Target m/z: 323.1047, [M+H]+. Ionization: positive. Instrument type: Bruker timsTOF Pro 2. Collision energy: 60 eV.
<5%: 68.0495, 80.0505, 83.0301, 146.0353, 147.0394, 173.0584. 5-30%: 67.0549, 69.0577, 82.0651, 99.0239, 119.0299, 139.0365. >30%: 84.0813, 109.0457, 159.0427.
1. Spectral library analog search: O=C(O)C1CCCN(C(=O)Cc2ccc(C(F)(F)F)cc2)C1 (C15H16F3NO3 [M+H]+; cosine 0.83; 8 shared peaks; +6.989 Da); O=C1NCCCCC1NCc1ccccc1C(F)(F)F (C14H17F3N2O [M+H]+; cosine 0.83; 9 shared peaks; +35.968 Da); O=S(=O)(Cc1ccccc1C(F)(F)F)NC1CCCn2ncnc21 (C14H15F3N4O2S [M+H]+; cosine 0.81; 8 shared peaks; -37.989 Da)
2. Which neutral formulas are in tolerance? C10H19ClN6O2S (-1.4 ppm), C8H13ClF2N10 (-2.2 ppm), C13H17F3N2O2S (+3.5 ppm), C15H18N2O4S (-4.1 ppm); 70 CHNOPSFCl formulas within 10 ppm
3. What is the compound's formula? C13H17F3N2O2S
4. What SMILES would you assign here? Cc1ccc(S(=O)(=O)NC(CN)C2CC2)cc1C(F)(F)F
